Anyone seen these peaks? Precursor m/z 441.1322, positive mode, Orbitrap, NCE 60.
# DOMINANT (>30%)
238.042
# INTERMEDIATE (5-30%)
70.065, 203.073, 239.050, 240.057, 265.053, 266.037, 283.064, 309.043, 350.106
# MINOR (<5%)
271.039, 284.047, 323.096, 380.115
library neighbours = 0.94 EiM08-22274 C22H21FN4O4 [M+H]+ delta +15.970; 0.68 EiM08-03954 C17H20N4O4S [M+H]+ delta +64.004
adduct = [M+H]+
candidate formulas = C22H21ClN4O4 (-0.5 ppm), C14H31Cl2N2O7P (+0.8 ppm), C14H21N10O3PS (-1.6 ppm), C25H20ClF3N2 (-4.1 ppm), C10H24ClF3N10S2 (-4.1 ppm); 142 CHNOPSFCl formulas within 5 ppm
formula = C22H21ClN4O4
smiles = O=C(O)C(CCCNC(N)=O)NC(=O)c1cc(-c2ccc(Cl)cc2)nc2ccccc12
name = EiM08-22269
